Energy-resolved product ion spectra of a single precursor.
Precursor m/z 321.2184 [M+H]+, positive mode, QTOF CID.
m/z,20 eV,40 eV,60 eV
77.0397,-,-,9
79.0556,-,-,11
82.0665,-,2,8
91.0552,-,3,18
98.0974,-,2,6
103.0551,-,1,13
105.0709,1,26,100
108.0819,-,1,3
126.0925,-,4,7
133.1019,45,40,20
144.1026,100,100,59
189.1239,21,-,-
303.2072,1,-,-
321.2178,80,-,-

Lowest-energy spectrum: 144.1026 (C7H14NO2+) on top. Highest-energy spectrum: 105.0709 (C8H9+) on top.
FORMULA	C18H28N2O3
SMILES	CCc1ccc(C(C)NC(=O)C(C)N2CC(O)CC2CO)cc1
